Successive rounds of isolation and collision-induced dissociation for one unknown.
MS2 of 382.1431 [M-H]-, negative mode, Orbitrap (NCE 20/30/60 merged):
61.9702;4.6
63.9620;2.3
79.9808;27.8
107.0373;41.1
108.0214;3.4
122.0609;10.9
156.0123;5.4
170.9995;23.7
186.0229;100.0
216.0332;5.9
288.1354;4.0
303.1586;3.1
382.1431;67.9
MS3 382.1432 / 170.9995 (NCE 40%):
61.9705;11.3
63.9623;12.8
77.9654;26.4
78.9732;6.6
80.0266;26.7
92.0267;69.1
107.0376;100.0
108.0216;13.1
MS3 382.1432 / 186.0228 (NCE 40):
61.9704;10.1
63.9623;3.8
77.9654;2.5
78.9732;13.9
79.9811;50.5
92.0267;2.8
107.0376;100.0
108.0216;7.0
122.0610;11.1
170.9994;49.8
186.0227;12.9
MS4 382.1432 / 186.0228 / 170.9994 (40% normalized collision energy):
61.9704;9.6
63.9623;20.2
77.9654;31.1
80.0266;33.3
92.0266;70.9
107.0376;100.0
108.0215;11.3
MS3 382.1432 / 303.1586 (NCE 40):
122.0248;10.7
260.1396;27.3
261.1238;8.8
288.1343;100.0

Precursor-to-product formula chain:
C17H24N3O5S-, minus C11H19N2O2 gives C6H5NO3S-
C17H24N3O5S-, minus C10H16N2O2 gives C7H8NO3S-, minus CH3 gives C6H5NO3S-
Formula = C17H25N3O5S
Class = Benzenoids > Benzene and substituted derivatives > Benzenesulfonamides
Smiles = C1CCC(CNC(=O)c2cc(S(N)(=O)=O)cc(OC)c2OC)N1CC=C
Name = Veralipride
